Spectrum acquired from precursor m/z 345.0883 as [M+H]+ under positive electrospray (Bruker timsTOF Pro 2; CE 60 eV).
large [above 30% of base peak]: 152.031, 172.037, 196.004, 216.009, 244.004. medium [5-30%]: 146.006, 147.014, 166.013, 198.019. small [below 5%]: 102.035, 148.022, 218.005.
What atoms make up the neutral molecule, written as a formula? C15H15F3N2O2S. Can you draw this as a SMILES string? Cc1c(C(=O)NCC2(O)CCC2)sc2nc(C(F)(F)F)ccc12.
